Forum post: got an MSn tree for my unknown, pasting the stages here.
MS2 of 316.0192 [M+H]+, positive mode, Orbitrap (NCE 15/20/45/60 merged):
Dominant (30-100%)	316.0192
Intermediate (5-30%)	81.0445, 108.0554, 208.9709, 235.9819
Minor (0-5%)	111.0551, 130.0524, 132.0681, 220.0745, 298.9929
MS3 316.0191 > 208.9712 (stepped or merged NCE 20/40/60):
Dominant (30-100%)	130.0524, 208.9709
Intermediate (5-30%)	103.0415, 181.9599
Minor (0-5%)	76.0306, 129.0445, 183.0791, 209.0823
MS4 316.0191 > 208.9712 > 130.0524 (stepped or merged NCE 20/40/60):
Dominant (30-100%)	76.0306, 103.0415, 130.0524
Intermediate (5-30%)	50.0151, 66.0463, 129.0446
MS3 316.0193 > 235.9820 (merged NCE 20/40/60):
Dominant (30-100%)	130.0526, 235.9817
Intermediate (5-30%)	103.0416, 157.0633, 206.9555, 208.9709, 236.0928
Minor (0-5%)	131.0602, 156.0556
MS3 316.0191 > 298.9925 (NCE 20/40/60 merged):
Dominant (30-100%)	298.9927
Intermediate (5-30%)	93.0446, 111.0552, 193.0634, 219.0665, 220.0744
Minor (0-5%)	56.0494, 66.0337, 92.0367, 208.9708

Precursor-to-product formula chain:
C13H11BrN5+ -(C5H5N3)-> C8H6BrN2+ -(Br)-> C8H6N2+
C13H11BrN5+ -(C4H4N2)-> C9H7BrN3+
C13H11BrN5+ -(H3N)-> C13H8BrN4+
{"formula": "C13H10BrN5", "smiles": "Brc1ccc2ncnc(NCc3ncccn3)c2c1", "name": "6-bromo-N-[(pyrimidin-2-yl)methyl]quinazolin-4-amine"}
